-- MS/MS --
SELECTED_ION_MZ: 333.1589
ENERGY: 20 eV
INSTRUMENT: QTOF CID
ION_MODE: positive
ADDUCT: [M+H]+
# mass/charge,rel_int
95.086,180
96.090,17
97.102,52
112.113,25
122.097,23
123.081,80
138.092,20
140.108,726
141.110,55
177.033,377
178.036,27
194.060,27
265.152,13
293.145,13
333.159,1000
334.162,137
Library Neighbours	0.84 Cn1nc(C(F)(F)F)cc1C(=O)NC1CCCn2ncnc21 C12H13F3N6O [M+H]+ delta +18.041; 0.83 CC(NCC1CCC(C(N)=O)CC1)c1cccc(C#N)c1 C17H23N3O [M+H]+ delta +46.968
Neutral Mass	332.1512
Candidate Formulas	C16H20F4N2O (+1.3 ppm), C11H23F3N4O2S (+6.7 ppm), C10H23ClF2N6O2 (-6.9 ppm), C16H26ClFN2S (+8.1 ppm); 49 CHNOPSFCl formulas within 10 ppm
Formula	C16H20F4N2O
Fragments	140.108 C8H14NO+; 123.081 C8H11O+; 97.102 C7H13+; 95.086 C7H11+
Rdbe	6
Smiles	NC(=O)C1CCC(CNCc2ccc(F)c(C(F)(F)F)c2)CC1
